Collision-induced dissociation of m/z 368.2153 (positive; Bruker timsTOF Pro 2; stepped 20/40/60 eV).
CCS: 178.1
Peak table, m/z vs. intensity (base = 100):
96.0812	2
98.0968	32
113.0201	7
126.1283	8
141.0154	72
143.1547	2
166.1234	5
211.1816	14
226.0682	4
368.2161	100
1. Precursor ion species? [M+H]+
2. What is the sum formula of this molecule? C19H27F2N3O2
3. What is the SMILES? CN(C)CC1CCN(C(=O)CCCNC(=O)c2ccc(F)cc2F)CC1
4. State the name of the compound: N-(4-{4-[(dimethylamino)methyl]piperidin-1-yl}-4-oxobutyl)-2,4-difluorobenzamide
